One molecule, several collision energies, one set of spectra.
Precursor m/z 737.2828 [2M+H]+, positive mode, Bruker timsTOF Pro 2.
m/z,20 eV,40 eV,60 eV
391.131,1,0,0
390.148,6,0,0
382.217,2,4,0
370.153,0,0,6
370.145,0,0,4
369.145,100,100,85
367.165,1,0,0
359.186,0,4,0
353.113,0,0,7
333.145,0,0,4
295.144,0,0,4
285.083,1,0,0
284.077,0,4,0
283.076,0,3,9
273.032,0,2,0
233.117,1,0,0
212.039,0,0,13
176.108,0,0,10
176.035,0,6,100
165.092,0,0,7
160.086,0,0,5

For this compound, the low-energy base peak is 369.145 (C20H21N2O5+) and the high-energy base peak is 176.035 (C9H6NO3+).
{"fragments": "369.145 C20H21N2O5+; 176.108 C11H14NO+; 176.035 C9H6NO3+", "formula": "C20H20N2O5", "smiles": "COc1cc2c(cc1OC)CN(C(=O)c1cccc3c1oc(=O)n3C)CC2"}
